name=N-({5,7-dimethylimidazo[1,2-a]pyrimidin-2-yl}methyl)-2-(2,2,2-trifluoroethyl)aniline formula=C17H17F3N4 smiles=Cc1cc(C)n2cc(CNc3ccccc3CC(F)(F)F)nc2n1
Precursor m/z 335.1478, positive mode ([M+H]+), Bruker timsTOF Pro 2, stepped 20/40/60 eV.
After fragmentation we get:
**over 30%** 160.088
**5 to 30%** 107.061 134.072 335.149
